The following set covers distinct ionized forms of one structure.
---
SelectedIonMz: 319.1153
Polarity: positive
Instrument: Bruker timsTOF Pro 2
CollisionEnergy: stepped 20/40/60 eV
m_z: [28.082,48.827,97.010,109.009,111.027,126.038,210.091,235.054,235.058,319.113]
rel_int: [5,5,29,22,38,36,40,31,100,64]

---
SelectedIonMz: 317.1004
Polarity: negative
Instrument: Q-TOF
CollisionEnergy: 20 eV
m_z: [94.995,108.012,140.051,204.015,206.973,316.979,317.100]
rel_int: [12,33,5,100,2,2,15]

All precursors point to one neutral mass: 318.1080 from 319.1153 as [M+H]+; 318.1077 from 317.1004 as [M-H]-.
FORMULA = C13H22N2O3S2
FRAGMENTS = from the [M+H]+ precursor, 235.058 C8H15N2O2S2+, 126.038 C6H8NS+, 111.027 C6H7S+, 97.010 C5H5S+
SMILES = CN(C)S(=O)(=O)c1ccc(CCNC(=O)C(C)(C)C)s1
